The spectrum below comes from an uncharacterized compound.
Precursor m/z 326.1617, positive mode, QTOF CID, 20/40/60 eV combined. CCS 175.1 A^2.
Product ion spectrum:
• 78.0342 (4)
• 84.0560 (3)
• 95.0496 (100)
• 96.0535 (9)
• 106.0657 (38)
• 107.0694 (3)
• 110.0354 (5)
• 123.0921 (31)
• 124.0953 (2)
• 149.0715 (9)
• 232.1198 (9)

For [M+H]+ the neutral molecule weighs 326.1617 - 1.0073 = 325.1544.
Formula: C17H19N5O2, +1.7 ppm, RDBE 11 (one of 31 candidates at 10 ppm).
Interpretation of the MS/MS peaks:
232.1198 C11H14N5O+, loss of C6H6O
149.0715 C8H9N2O+, loss of C9H11N3O
123.0921 C7H11N2+, loss of C10H9N3O2
106.0657 C7H8N+, loss of C10H12N4O2
95.0496 C6H7O+, loss of C11H13N5O
Pieces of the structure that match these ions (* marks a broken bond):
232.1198 *n1nccc1NC(=O)NC(C)c1ccccn1
149.0715 *C(=O)NC(C)c1ccccn1
123.0921 *NC(C)c1ccccn1
106.0657 *C(C)c1ccccn1
Conclusion: 3-{1-[(5-methylfuran-2-yl)methyl]-1H-pyrazol-5-yl}-1-[1-(pyridin-2-yl)ethyl]urea, C17H19N5O2, Cc1ccc(Cn2nccc2NC(=O)NC(C)c2ccccn2)o1.
